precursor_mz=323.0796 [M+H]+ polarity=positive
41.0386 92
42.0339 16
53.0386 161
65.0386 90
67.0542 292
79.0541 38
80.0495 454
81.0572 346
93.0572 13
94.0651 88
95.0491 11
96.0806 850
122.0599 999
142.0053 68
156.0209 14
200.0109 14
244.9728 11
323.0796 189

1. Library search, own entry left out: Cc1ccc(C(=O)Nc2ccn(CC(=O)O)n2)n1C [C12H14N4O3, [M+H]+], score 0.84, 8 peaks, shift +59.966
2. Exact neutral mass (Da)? 322.0720
3. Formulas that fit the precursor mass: C15H15ClN2O4 (+0.9 ppm), C12H16ClFN2O5 (-2.7 ppm), C11H16F2N4OS2 (-3.2 ppm); 41 CHNOPSFCl formulas within 5 ppm
4. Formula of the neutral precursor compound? C15H15ClN2O4
5. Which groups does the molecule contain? carboxylic acid; amide; benzene ring; aryl chloride
6. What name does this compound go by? 2-[2-chloro-4-(2,5-dimethyl-1H-pyrrole-3-amido)phenoxy]acetic acid
7. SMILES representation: Cc1cc(C(=O)Nc2ccc(OCC(=O)O)c(Cl)c2)c(C)[nH]1
8. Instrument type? Orbitrap ID-X, MSn scans merged into one pseudo-MS2
9. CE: merged NCE 20/30/40/60
